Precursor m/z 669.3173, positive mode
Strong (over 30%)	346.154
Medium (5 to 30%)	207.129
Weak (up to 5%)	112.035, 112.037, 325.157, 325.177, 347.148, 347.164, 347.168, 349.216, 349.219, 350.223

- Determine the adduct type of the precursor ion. [2M+Na]+
- Monoisotopic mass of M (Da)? 323.1645
- Give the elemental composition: C16H22FN3O3
- Which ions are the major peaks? 346.154 C16H22FN3NaO3+; 207.129 C12H16FN2+; 112.037 C3H7NNaO2+
- What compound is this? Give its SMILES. N1(C(C)C(=O)NC(C)C(=O)O)CCN(c2ccc(F)cc2)CC1
- Identity: (2R)-2-{2-[4-(4-fluorophenyl)piperazin-1-yl]propanamido}propanoic acid
- Instrument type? Bruker timsTOF Pro 2
- Energy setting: 40 eV
- Collision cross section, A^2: 254.2
